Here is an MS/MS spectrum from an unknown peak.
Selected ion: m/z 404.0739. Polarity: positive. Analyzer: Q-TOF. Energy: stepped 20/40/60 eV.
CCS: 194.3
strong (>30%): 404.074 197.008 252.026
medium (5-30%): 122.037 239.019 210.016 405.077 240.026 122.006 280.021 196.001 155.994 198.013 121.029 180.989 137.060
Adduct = [M+H]+
Formula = C18H17N3O4S2
Smiles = COc1ccccc1OCC(=O)Nc1nc(-c2cccs2)c(NC(C)=O)s1
